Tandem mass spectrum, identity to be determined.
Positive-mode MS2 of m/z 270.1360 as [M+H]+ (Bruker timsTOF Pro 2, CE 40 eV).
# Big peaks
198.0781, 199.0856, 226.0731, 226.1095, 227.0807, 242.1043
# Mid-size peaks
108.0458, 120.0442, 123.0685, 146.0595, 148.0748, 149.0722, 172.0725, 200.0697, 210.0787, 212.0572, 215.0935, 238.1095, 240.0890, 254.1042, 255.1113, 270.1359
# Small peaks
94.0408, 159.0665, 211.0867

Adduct [M+H]+ -> M = 270.1360 - 1.0073 = 269.1287 Da
There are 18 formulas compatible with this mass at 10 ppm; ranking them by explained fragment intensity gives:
C14H15N5O +4.0 ppm, 90%
C10H20FNO6 +4.7 ppm, 85%
C6H17ClFN9 +2.9 ppm, 59%
Consensus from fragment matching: C14H15N5O (+4.0 ppm error, RDBE 10).
Can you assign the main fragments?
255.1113 C13H13N5O+, loss of a methyl radical (CH3)
254.1042 C13H12N5O+, loss of CH4
242.1043 C12H12N5O+, loss of ethylene (C2H4)
227.0807 C11H9N5O+, loss of C3H7
226.1095 C12H12N5+, loss of C2H4O
226.0731 C11H8N5O+, loss of C3H8
210.0787 C11H8N5+, loss of C3H8O
198.0781 C10H8N5+, loss of C4H8O
108.0458 C6H6NO+, loss of C8H10N4
Substructures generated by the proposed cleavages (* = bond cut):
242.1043 *n1cnc2c(Nc3ccc(OC)cc3)ncnc21
227.0807 *Oc1ccc(Nc2ncnc3c2ncn3*)cc1
226.1095 *Cn1cnc2c(Nc3ccc(*)cc3)ncnc21
226.0731 *Oc1ccc(Nc2ncnc3c2ncn3*)cc1
Solution: 9-ethyl-N-(4-methoxyphenyl)-9H-purin-6-amine (C14H15N5O), SMILES CCn1cnc2c(Nc3ccc(OC)cc3)ncnc21.
